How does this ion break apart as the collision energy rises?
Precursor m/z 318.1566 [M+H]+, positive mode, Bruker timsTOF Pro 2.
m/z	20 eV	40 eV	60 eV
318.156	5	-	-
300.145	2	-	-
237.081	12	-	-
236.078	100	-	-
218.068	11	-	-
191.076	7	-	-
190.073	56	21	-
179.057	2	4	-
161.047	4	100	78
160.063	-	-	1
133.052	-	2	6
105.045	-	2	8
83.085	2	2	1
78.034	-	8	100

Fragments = 236.078 C9H10N5O3+, 218.068 C9H8N5O2+, 190.073 C8H8N5O+, 161.047 C7H5N4O+
Formula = C15H19N5O3
Smiles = c12nccc(C(=O)N(CC(=O)O)C3CCCCC3)c1nnn2C
